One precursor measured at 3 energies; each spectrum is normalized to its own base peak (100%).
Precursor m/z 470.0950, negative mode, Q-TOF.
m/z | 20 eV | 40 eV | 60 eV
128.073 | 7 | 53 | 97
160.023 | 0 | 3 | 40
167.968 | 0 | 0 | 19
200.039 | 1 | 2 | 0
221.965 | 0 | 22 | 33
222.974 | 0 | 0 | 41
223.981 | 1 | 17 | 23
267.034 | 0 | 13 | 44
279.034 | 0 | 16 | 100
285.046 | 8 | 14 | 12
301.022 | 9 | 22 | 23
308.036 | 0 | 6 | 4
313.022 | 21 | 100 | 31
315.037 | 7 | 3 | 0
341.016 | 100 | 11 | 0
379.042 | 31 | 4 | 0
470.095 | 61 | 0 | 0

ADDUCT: [M-H]-
FRAGMENTS: 341.016 C17H10ClN2O2S-, 313.022 C16H10ClN2OS-, 301.022 C15H10ClN2OS-, 267.034 C15H8ClN2O-, 222.974 C9H4ClN2OS-, 128.073 C6H10NO2-
FORMULA: C23H22ClN3O4S
SMILES: O=C(O)C1CCN(C(=O)CSc2nc3cc(Cl)ccc3c(=O)n2Cc2ccccc2)CC1
